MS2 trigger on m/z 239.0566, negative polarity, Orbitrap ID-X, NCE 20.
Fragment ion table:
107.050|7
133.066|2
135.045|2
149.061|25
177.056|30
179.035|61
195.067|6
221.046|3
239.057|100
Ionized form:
[M-H]-
Peak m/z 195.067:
C10H11O4-
Neutral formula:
C11H12O6
Double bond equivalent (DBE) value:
6
Which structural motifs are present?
carboxylic acid; phenol; alcohol; benzene ring
Identify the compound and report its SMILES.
O=C(O)CC(O)(Cc1ccc(O)cc1)C(=O)O
Name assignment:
Eucomic acid
